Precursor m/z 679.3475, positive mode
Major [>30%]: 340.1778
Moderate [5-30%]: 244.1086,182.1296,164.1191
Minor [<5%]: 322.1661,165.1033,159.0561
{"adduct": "[2M+H]+", "formula": "C18H21N5O2", "precursor_ion": "C36H43N10O4+", "groups": "amide; benzene ring; pyrazole", "smiles": "Cc1c(C2OCCC2NC(=O)Cc2ccc3cn[nH]c3c2)cnn1C", "instrument": "Bruker timsTOF Pro 2", "collision_energy": "stepped 20/40/60 eV", "ccs": "242.1"}
